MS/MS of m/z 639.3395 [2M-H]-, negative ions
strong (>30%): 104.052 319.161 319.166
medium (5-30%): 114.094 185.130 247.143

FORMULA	C17H24N2O4
PRECURSOR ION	C34H47N4O8-
FRAGMENTS	319.166 C17H23N2O4-; 185.130 C9H17N2O2-; 114.094 C6H12NO-; 104.052 C7H6N-
SMILES	CCOCC1CCCN(C(=O)NCc2ccc(C(=O)O)cc2)C1
NAME	4-({[3-(ethoxymethyl)piperidine-1-carbonyl]amino}methyl)benzoic acid
INSTRUMENT	Bruker timsTOF Pro 2
COLLISION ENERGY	60 eV
CCS	252.9
